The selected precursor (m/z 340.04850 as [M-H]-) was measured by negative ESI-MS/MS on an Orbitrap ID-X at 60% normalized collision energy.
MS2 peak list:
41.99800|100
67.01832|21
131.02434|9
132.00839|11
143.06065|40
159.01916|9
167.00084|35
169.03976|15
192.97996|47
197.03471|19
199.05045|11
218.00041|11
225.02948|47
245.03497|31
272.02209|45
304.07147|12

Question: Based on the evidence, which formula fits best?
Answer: C17H12ClN3O3
Question: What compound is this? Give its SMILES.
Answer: O=C(Nc1ccc(NC(=O)c2ccco2)c(Cl)c1)c1cccnc1
Question: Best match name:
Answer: N-[3-chloro-4-(2-furoylamino)phenyl]nicotinamide
